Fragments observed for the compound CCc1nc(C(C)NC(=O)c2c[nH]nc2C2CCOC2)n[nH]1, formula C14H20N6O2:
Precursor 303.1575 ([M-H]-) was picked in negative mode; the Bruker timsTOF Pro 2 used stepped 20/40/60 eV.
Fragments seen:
mzs = { 107.0624,122.0722,137.0718,139.0985,150.0675,162.0666,180.0787,303.1579 };
intensities = { 33,74,41,72,15,12,100,73 };
CCS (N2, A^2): 180.7
